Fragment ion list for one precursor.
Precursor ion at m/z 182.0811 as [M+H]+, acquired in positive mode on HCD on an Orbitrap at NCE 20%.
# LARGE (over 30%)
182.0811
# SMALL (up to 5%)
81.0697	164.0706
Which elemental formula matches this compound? C9H11NO3
Propose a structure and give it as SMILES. O=C(O)c1coc(C2CCCC2)n1
